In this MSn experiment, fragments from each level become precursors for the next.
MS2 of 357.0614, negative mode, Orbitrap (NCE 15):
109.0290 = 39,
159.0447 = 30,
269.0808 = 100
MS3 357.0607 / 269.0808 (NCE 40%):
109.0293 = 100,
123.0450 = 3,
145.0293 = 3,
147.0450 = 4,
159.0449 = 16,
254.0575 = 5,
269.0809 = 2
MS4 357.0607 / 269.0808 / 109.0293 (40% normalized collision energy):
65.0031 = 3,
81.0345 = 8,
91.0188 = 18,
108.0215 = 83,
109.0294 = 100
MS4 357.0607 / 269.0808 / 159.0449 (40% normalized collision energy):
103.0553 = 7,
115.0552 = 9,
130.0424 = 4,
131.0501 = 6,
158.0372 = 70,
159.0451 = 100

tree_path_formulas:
C18H13O8-, minus C2O4 gives C16H13O4-, minus C10H8O2 gives C6H5O2-
C18H13O8-, minus C2O4 gives C16H13O4-, minus C6H6O2 gives C10H7O2-
- PRECURSOR_TYPE: [M-H]-
- So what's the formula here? C18H14O8
- Please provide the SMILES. O=C(O)C=Cc1ccc(O)c(O)c1C(=Cc1ccc(O)c(O)c1)C(=O)O
